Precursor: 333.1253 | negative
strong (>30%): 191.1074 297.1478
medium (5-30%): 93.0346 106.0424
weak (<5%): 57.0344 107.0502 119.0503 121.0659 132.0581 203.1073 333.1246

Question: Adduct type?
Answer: [M+Cl]-
Question: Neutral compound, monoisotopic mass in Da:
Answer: 298.1569
Question: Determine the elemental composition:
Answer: C19H22O3
Question: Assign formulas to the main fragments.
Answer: 297.1478 C19H21O3-, 191.1074 C12H15O2-, 106.0424 C7H6O-
Question: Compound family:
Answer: Phenylpropanoids and polyketides > Diarylheptanoids > Linear diarylheptanoids
Question: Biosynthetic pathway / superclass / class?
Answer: Shikimates and Phenylpropanoids; Diarylheptanoids; Linear diarylheptanoids
Question: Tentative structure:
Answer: O=C(CCCCc1ccc(O)cc1)CCc1ccc(O)cc1
Question: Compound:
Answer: Acerogenin G
Question: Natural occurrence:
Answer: Parthenocissus tricuspidata, Curcuma kwangsiensis, Acer maximowiczianum
Question: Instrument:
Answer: Orbitrap ID-X, MSn scans merged into one pseudo-MS2
Question: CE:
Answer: merged NCE 15/20/40/60
